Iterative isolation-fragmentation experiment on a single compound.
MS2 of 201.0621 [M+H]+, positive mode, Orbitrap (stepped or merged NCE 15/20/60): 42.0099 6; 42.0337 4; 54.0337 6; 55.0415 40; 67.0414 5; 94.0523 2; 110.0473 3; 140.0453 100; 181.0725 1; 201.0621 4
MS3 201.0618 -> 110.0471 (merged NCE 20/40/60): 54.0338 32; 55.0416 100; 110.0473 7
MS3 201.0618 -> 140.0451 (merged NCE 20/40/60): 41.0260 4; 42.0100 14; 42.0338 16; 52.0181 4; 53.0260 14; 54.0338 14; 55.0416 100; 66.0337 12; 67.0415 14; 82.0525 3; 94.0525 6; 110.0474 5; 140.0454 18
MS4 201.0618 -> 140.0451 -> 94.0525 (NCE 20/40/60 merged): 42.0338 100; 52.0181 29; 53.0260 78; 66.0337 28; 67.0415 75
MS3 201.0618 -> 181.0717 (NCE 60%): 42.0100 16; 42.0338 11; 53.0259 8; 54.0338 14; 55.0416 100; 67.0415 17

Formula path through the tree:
C6H9N4O4+ -(CH3N2O3)-> C5H6N2O+
C6H9N4O4+ -(CH3NO2)-> C5H6N3O2+ -(NO2)-> C5H6N2+
Formula: C6H8N4O4
Class: Imidazoles
Name: ronidazole
Smiles: Cn1c([N+](=O)[O-])cnc1COC(N)=O
